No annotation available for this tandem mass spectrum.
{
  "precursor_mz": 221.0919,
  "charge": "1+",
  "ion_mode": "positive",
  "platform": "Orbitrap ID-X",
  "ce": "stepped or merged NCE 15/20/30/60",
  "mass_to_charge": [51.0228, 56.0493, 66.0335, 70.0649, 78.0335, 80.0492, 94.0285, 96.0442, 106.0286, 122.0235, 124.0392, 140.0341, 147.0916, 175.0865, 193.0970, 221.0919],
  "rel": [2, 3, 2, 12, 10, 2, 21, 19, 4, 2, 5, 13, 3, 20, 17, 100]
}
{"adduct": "[M+H]+", "fragments": "193.0970 C10H13N2O2+, 175.0865 C10H11N2O+, 124.0392 C6H6NO2+, 106.0286 C6H4NO+, 96.0442 C5H6NO+, 94.0285 C5H4NO+, 78.0335 C5H4N+, 70.0649 C4H8N+", "neutral_losses": "CO (carbon monoxide) to 193.0970; CH2O2 (formic acid (or H2O + CO)) to 175.0865", "diagnostic_ions": "70.0649 = pyrrolinium (proline/pyrrolidine immonium)", "formula": "C11H12N2O3", "rdbe": "7", "groups": "carboxylic acid, amide, pyridine, pyrrolidine", "smiles": "O=C(O)c1cccc(C(=O)N2CCCC2)n1"}
